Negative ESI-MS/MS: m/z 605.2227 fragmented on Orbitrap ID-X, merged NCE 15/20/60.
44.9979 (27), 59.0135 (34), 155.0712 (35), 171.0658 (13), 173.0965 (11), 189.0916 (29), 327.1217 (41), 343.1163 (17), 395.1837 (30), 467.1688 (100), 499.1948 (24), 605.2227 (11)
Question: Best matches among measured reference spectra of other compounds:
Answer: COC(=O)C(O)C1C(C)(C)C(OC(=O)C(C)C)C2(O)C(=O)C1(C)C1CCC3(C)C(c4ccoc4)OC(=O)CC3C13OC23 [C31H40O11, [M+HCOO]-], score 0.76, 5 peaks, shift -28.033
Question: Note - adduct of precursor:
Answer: [M+HCOO]-
Question: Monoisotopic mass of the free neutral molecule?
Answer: 560.2258
Question: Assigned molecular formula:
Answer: C29H36O11
Question: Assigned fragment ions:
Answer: 467.1688 C26H27O8-; 395.1837 C24H27O5-; 327.1217 C19H19O5-; 155.0712 C8H11O3-; 59.0135 C2H3O2-
Question: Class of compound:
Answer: Prenol lipids / Triterpenoids
Question: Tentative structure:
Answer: COC(=O)C(O)C1C(C)(C)C(OC(C)=O)C2(O)C(=O)C1(C)C1CCC3(C)C(c4ccoc4)OC(=O)CC3C13OC23
